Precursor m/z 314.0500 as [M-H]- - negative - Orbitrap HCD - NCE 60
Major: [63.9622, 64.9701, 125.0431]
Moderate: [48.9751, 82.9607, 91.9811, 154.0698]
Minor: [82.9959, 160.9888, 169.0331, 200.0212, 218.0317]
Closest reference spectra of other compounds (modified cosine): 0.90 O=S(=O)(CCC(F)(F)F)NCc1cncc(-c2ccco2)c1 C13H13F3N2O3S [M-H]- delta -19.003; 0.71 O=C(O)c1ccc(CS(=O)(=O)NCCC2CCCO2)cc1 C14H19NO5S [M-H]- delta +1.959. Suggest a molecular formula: C11H16F3NO2S2. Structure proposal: CC(C)(CNS(=O)(=O)CCC(F)(F)F)c1ccsc1.
